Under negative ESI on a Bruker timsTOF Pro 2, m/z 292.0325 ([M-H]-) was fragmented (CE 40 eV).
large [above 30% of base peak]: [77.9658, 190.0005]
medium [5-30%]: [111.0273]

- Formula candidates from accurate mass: C9H13FN3O3PS (-0.5 ppm), C10H15NO5S2 (+2.1 ppm), C7H13F2NO7S (+5.8 ppm), C10H10ClF2N3O3 (+6.5 ppm), C8H6F3N5O4 (+8.8 ppm); 53 CHNOPSFCl formulas within 10 ppm
- What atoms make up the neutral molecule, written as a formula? C10H15NO5S2
- What's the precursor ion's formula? C10H14NO5S2-
- Write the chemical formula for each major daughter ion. 190.0005 C6H8NO2S2-, 111.0273 C6H7S-, 77.9658 NO2S-
- Which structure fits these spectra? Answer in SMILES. Cc1cc(S(=O)(=O)NCC(C)(O)C(=O)O)sc1C
- Name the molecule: 3-(4,5-dimethylthiophene-2-sulfonamido)-2-hydroxy-2-methylpropanoic acid
